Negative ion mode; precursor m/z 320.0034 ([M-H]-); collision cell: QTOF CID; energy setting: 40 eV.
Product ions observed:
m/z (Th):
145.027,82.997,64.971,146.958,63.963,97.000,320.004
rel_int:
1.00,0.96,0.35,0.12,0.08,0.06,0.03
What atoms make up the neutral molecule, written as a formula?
C12H10F3NO2S2
Assigned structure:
O=S(=O)(NCc1ccc(C(F)(F)F)cc1)c1cccs1
